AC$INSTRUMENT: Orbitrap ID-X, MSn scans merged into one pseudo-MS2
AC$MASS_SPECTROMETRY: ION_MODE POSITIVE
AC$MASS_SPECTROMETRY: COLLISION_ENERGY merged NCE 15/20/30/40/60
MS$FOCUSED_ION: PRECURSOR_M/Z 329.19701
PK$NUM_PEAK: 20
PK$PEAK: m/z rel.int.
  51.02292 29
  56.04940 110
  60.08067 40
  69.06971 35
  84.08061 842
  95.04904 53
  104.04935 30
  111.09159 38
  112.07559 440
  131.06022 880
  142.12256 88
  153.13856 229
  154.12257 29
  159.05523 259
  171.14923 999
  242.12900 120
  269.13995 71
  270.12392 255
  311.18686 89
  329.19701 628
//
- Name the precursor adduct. [M+H]+
- Molecular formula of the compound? C18H24N4O2
- Structure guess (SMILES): CCCNC(=O)C1CCCN(C(=O)Cc2ccc3cn[nH]c3c2)C1
